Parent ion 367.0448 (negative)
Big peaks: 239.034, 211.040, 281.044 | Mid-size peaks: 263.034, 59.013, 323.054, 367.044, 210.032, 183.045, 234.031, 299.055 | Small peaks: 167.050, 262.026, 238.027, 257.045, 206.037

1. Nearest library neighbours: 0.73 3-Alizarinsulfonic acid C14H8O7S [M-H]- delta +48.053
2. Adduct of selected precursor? [M-H]-
3. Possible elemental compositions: C10H9ClF4N8O (-0.9 ppm), C19H12O8 (-3.1 ppm), C23H12O3S (+3.7 ppm); 88 CHNOPSFCl formulas within 5 ppm
4. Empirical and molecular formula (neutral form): C19H12O8
5. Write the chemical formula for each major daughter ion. 281.044 C16H9O5-, 263.034 C16H7O4-, 239.034 C14H7O4-
6. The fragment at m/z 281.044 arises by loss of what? C3H2O3
7. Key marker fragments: 59.013 = acetate or sugar cross-ring ion
8. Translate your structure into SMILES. CC(=O)Oc1cccc2c1C(=O)c1c(OC(C)=O)cc(C(=O)O)cc1C2=O
9. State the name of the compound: Diacerein
10. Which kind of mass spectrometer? Orbitrap ID-X, MSn scans merged into one pseudo-MS2
11. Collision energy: merged NCE 15/20/40/60
